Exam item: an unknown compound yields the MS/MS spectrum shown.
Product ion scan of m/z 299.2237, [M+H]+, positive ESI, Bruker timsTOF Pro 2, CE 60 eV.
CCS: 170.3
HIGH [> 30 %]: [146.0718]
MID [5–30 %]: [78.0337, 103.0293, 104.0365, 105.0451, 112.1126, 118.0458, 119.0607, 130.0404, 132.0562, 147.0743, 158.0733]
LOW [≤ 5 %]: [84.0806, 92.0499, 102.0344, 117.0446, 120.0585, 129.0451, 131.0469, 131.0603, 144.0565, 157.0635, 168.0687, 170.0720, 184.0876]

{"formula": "C18H26N4", "rdbe": "8", "smiles": "CC1CCCCN1CC1CCCN(c2cnccc2C#N)C1", "name": "3-{3-[(2-methylpiperidin-1-yl)methyl]piperidin-1-yl}pyridine-4-carbonitrile"}
